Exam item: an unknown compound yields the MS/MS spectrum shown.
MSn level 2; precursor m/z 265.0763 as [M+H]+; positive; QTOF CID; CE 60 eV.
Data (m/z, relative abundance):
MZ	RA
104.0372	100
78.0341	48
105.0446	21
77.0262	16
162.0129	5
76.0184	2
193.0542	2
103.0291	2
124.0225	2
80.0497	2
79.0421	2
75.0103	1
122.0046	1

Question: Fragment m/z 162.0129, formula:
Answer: C7H4N3S+
Question: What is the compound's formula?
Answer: C11H12N4O2S
Question: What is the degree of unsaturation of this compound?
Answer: 8
Question: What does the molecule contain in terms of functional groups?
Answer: carboxylic acid; aniline nitrogen; pyridine
Question: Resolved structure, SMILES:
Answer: c1ccnc(-c2nnc(N(C)CCC(=O)O)s2)c1
Question: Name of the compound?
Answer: 3-{methyl[5-(pyridin-2-yl)-1,3,4-thiadiazol-2-yl]amino}propanoic acid
